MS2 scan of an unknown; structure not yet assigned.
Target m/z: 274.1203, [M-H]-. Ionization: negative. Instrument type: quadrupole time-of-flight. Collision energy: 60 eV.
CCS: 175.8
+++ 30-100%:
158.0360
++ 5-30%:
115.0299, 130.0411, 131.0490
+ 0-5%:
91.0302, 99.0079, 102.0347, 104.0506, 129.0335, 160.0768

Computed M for [M-H]-: 274.1203 + 1.0073 = 275.1276
Accurate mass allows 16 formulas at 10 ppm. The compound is C14H17N3O3 (+2.1 ppm, 8 rings plus double bonds).
Diagnostic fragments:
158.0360 C8H4N3O-, loss of C6H12O2
130.0411 C7H4N3-, loss of C7H12O3
115.0299 C7H3N2-, loss of C7H13NO3
Cleaved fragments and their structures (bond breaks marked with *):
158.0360 *C(=O)Nc1ccc2cn(*)nc2c1
130.0411 *Nc1ccc2cn(*)nc2c1
115.0299 *c1ccc2cn(*)nc2c1
Verdict: CC(C)n1cc2ccc(NC(=O)CCC(=O)O)cc2n1 (formula C14H17N3O3).
